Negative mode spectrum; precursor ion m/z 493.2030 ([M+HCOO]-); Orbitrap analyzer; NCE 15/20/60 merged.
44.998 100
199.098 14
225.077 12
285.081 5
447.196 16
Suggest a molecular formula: C24H28N6OS. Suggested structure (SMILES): O=C(Cn1ccnc1-c1ccnc(N2CCSCC2)c1)N1CCN(c2ccccc2)CC1. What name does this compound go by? 1-(4-PHENYLPIPERAZIN-1-YL)-2-{2-[2-(THIOMORPHOLIN-4-YL)PYRIDIN-4-YL]-1H-IMIDAZOL-1-YL}ETHAN-1-ONE.
